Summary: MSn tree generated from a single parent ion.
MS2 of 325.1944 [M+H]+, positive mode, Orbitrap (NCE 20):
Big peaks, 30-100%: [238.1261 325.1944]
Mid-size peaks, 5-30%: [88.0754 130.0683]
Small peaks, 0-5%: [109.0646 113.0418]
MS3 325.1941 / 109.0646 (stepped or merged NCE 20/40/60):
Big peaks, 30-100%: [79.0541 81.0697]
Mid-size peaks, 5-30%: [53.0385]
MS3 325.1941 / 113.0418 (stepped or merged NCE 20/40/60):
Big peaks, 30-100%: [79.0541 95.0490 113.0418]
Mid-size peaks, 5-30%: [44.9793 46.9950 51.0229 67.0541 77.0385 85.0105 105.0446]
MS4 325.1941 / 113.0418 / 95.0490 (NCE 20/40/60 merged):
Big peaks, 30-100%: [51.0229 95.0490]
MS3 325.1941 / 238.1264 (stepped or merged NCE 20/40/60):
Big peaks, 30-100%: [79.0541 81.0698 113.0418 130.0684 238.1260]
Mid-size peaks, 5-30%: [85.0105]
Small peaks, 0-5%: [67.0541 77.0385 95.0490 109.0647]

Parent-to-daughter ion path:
C17H29N2O2S+, minus C10H20N2OS gives C7H9O+
C17H29N2O2S+, minus C11H20N2O2 gives C6H9S+
C17H29N2O2S+, minus C4H9NO gives C13H20NOS+
Anyone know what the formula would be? C17H28N2O2S
Structure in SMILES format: O=C(NCC1(N2CCOCC2)CCSCC1)C1CC=CCC1
